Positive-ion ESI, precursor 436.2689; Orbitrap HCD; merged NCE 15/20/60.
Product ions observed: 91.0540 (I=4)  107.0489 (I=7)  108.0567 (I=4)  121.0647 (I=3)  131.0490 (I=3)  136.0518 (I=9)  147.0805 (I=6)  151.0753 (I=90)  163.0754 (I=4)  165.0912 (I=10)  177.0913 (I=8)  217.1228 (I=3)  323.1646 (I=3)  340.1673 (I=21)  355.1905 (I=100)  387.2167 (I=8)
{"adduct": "[M+NH4]+", "formula": "C24H34O6", "groups": "methoxy; benzene ring", "name": "Phyllanthin", "smiles": "COCC(Cc1ccc(OC)c(OC)c1)C(COC)Cc1ccc(OC)c(OC)c1", "main_family": "Phyllanthaceae"}
